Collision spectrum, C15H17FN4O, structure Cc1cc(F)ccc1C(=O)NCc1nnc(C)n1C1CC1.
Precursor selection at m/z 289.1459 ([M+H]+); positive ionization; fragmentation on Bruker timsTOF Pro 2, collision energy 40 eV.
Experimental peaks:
mass/charge:
83.0298, 96.0559, 109.0451, 136.0876, 137.0401
RA:
4, 4, 46, 4, 100
label:
-, C4H6N3+, C7H6F+, -, C8H6FO+
